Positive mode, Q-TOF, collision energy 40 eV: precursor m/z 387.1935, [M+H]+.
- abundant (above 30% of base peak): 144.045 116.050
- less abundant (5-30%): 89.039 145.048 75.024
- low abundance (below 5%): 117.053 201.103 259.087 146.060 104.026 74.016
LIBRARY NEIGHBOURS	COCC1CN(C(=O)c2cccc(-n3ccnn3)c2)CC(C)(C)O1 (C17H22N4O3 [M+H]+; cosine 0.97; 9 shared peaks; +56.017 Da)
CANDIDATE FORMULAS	C24H25F3O (+1.2 ppm), C21H35ClS2 (-1.7 ppm), C22H22N6O (+1.8 ppm), C21H32ClFOS (+4.1 ppm), C12H28F2N8S2 (+4.1 ppm); 82 CHNOPSFCl formulas within 10 ppm
FORMULA	C22H22N6O
SMILES	N#Cc1ccc(CN2CCCN(C(=O)c3cccc(-n4ccnn4)c3)CC2)cc1
